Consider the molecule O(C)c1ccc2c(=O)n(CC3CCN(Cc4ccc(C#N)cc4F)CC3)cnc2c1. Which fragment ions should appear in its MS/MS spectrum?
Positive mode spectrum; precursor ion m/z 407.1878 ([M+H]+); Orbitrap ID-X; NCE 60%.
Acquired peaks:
peak 134.0396 I=100; peak 231.1293 I=67; peak 69.0694 I=6; peak 177.0656 I=6; peak 96.0803 I=4
peak 159.0549 I=3; peak 163.0662 I=3; peak 81.0694 I=2; peak 189.0656 I=2
